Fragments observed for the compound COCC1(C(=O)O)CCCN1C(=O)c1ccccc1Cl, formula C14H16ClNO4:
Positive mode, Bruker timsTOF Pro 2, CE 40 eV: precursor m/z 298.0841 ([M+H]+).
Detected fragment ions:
266.059:6[C13H13ClNO3+] 138.995:100[C7H4ClO+] 114.092:5[C6H12NO+] 111.000:21[C6H4Cl+]
CCS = 158.4
